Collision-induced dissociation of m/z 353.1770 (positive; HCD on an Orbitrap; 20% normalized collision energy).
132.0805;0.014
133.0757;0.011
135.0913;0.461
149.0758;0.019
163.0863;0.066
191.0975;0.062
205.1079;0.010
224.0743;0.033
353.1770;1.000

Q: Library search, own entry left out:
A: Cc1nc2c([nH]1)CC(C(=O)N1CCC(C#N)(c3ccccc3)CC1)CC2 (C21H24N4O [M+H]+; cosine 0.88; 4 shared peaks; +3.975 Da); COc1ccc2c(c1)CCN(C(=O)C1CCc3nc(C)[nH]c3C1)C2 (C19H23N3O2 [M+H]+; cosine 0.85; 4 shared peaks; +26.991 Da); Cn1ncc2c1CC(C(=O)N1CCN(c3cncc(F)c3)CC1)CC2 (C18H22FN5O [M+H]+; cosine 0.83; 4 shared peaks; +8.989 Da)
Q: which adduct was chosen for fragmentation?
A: [M+H]+
Q: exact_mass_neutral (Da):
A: 352.1699
Q: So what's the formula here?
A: C20H21FN4O
Q: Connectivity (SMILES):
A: Cc1ccc(F)cc1C1(c2noc(C3CCc4cnn(C)c4C3)n2)CC1
